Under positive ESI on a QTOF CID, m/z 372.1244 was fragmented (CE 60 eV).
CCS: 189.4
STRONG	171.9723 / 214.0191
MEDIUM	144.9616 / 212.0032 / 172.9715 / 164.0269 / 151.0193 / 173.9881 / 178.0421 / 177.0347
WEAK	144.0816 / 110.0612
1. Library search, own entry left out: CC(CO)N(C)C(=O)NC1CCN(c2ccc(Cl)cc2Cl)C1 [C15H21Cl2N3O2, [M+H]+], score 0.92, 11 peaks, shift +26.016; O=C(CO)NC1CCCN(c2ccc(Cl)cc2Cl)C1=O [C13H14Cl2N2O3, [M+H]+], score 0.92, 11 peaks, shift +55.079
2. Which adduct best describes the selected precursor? [M+H]+
3. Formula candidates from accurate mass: C17H23Cl2N3O2 (+1.1 ppm), C18H18ClN5O2 (+6.0 ppm), C17H18N5O3P (+6.5 ppm), C10H21F4N3O5S (+8.9 ppm); 106 CHNOPSFCl formulas within 10 ppm
4. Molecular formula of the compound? C17H23Cl2N3O2
5. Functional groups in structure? alcohol; aniline nitrogen; urea; benzene ring; pyrrolidine; aryl chloride
6. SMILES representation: CC(C)(O)C1CN(C(=O)NC2CCN(c3ccc(Cl)cc3Cl)C2)C1
